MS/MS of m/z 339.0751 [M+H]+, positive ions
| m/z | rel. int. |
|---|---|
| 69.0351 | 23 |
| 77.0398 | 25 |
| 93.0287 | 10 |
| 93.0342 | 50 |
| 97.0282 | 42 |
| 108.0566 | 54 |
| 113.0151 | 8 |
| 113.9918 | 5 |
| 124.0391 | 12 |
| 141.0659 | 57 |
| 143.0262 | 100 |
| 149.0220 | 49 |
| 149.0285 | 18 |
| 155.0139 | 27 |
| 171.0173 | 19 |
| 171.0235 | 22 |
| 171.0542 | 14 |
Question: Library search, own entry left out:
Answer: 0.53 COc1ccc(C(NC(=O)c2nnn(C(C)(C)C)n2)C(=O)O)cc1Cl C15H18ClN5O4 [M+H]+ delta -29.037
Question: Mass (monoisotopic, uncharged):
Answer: 338.0669
Question: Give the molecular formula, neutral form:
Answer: C15H15ClN2O5
Question: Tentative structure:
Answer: COc1ccc(C(NC(=O)c2c(C)noc2C)C(=O)O)cc1Cl
Question: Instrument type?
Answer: Bruker timsTOF Pro 2
Question: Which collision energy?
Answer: 60 eV
Question: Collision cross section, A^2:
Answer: 185.4
